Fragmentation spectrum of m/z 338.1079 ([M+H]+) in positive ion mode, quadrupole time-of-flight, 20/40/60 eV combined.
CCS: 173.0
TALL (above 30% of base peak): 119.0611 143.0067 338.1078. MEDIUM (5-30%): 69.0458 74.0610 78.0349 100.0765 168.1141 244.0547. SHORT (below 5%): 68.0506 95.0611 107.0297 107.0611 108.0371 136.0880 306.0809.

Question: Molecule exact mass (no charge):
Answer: 337.0993
Question: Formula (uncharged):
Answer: C16H17ClFN3O2
Question: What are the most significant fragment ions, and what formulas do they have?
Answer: 244.0547 C11H12ClFNO2+, 143.0067 C7H5ClF+, 69.0458 C3H5N2+
Question: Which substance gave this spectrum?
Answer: 2-(2-chloro-6-fluorophenyl)-1-[(2S,4R)-2-(1H-imidazol-2-yl)-4-methoxypyrrolidin-1-yl]ethan-1-one
Question: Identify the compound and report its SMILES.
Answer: COC1CC(c2ncc[nH]2)N(C(=O)Cc2c(F)cccc2Cl)C1
